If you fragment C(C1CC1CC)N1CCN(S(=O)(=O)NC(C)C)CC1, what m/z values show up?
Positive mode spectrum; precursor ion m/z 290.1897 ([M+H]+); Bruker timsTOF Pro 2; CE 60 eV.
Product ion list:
# over 30%
87.0923 [C4H11N2+]
# 5 to 30%
70.0659 [C4H8N+], 79.0559, 83.0598 [C4H7N2+], 85.0766 [C4H9N2+]
# up to 5%
84.0796 [C5H10N+], 110.0850 [C6H10N2+], 127.1229 [C7H15N2+]
Collision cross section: 168.1
